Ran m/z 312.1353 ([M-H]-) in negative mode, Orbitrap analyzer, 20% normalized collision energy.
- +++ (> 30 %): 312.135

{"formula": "C17H19N3O3", "smiles": "CCOC(=O)c1cnn2ccc(NC(=O)C3CC=CCC3)cc12"}
